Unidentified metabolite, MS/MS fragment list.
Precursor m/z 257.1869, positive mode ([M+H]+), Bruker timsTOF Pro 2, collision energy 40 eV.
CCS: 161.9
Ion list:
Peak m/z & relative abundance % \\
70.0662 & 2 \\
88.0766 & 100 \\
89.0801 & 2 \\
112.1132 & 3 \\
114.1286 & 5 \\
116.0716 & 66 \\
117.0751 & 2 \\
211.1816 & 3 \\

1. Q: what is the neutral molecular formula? C13H24N2O3
2. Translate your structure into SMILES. CCC1CCCCN1C(=O)CN(C)C(C)C(=O)O
